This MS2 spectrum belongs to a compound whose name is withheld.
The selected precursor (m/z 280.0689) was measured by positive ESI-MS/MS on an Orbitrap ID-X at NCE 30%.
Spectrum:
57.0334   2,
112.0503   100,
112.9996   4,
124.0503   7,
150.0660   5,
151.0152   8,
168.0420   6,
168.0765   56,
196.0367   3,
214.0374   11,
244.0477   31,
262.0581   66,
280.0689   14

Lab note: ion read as [M+H]+, so M = 280.0689 - 1.0073 = 279.0616 Da.
Candidate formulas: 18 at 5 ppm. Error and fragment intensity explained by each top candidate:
C13H8F3N3O -1.2 ppm, 61%
C8H14N3O6P -1.4 ppm, 100%
C9H14ClN3O5 -2.1 ppm, 84%
C8H14FN5OS2 -2.7 ppm, 61%
The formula C8H14N3O6P best accounts for the observed fragments, at -1.4 ppm and RDBE 4.
Peak-by-peak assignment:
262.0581 C8H13N3O5P+, loss of water (H2O)
244.0477 C8H11N3O4P+, loss of two waters (H4O2)
214.0374 C7H9N3O3P+, loss of CH6O3
168.0765 C7H10N3O2+, loss of CH5O4P
112.0503 C4H6N3O+, loss of C4H9O5P
Annotation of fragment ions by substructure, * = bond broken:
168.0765 *C(CO)Cn1ccc(N)nc1=O
112.0503 *n1ccc(N)nc1=O
Hit: Cidofovir, C8H14N3O6P, c1cn(CC(CO)OCP(=O)(O)O)c(=O)nc1N
The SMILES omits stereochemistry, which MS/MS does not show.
